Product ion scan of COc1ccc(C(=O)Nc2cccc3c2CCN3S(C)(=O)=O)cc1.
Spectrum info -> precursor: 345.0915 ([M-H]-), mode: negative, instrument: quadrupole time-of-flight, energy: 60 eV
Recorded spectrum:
130.054 100
249.067 67
265.099 19
157.040 12
92.026 5
206.062 4
251.080 2
CCS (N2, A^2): 205.1
